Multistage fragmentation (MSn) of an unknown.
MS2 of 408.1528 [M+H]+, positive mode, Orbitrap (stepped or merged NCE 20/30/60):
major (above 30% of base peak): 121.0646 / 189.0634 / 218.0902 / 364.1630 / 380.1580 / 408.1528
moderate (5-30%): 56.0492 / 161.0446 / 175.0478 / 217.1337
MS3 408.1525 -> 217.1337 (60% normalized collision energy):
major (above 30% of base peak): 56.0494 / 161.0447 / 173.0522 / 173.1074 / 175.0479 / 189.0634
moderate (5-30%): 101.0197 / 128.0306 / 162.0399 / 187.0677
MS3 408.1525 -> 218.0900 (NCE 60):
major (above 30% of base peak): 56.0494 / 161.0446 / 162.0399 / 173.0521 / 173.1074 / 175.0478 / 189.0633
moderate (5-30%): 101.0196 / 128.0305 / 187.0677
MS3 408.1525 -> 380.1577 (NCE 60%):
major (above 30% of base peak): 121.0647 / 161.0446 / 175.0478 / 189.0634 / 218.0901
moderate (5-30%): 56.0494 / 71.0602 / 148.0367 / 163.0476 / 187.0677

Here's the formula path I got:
C20H21F3N3O3+ -(C7H4F3NO2)-> C13H17N2O+
C20H21F3N3O3+ -(C11H10O3)-> C9H11F3N3+
C20H21F3N3O3+ -(CO)-> C19H21F3N3O2+
1. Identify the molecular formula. C20H20F3N3O3
2. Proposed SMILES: COc1ccc(CCC(=O)N2CCN(c3ccnc(C(F)(F)F)c3)C(=O)C2)cc1
